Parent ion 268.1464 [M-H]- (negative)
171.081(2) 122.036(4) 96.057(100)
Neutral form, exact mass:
269.1528
Formulas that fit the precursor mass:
C16H19N3O (+3.2 ppm), C15H24ClNO (-3.6 ppm), C10H21F2N3O3 (-5.3 ppm), C9H16FN9 (+8.9 ppm), C13H23N3OS (-9.3 ppm); 12 CHNOPSFCl formulas within 10 ppm
Formula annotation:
C16H19N3O
Fragmentation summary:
122.036 C5H4N3O-, 96.057 C4H6N3-
Which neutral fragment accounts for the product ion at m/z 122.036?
C11H14
Which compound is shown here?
N-(3-methyl-1H-pyrazol-5-yl)-2-(1,2,3,4-tetrahydronaphthalen-2-yl)acetamide
Proposed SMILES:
n1[nH]c(NC(=O)CC2CCc3ccccc3C2)cc1C
Instrument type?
Bruker timsTOF Pro 2
Energy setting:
40 eV
CCS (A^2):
171.5
